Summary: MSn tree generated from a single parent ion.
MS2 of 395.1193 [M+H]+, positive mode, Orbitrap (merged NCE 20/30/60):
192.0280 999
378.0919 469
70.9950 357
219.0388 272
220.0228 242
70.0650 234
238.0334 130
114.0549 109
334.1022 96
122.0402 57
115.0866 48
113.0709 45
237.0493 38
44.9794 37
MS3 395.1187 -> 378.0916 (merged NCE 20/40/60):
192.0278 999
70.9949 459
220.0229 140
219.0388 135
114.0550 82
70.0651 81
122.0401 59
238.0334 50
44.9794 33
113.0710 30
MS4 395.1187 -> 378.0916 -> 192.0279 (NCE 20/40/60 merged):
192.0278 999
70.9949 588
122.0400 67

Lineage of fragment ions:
C17H20FN4O4S+ -(H3N)-> C17H17FN3O4S+ -(C7H10N2O4)-> C10H7FNS+
1. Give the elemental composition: C17H19FN4O4S
2. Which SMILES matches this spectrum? NC(=O)NCCCC(NC(=O)Cc1csc(-c2ccccc2F)n1)C(=O)O
